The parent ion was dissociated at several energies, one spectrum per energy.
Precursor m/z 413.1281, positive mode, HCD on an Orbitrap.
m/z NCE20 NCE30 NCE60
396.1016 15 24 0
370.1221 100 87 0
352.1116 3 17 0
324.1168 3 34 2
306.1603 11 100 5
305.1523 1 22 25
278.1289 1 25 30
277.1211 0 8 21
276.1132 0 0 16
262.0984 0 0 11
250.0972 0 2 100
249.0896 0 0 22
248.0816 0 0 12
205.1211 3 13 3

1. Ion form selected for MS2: [M+H]+
2. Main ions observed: 396.1016 C20H18N3O4S+; 370.1221 C19H20N3O3S+; 352.1116 C19H18N3O2S+; 324.1168 C18H18N3OS+; 306.1603 C19H20N3O+; 305.1523 C19H19N3O+
3. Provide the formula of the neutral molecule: C20H20N4O4S
4. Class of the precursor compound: Organoheterocyclic compounds / Benzimidazoles
5. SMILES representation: CCn1c(=O)n(CC)c2cc(NC3=C(C(N)=O)S(=O)(=O)c4ccccc43)ccc21
6. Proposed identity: 3-[(1,3-DIETHYL-2-OXO-2,3-DIHYDRO-1H-1,3-BENZIMIDAZOL-5-YL)AMINO]-1,1-DIOXO-1H-1-BENZOTHIOPHENE-2-CARBOXAMIDE
